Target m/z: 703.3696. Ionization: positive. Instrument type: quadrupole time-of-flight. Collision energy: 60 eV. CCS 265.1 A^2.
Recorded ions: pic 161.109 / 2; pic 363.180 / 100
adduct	[2M+Na]+
neutral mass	340.1899
formula	C19H24N4O2
smiles	Cc1nnc(C2OCCC2CNC(=O)C2(c3ccccc3C)CC2)[nH]1
